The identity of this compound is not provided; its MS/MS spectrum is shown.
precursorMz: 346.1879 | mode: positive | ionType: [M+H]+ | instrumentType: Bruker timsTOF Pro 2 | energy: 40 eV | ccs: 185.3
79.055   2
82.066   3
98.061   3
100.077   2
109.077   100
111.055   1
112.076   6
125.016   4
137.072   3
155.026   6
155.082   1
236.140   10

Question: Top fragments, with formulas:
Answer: 236.140 C12H18N3O2+; 137.072 C7H9N2O+; 112.076 C6H10NO+; 109.077 C6H9N2+
Question: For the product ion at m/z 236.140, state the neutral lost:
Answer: C5H6N2O
Question: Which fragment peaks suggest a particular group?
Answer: 100.077 = methylene-morpholinium
Question: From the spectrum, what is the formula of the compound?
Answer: C17H23N5O3
Question: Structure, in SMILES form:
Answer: Cc1cc(C)n(CC(=O)N2CCOC(C)C2c2nc(C3CC3)no2)n1
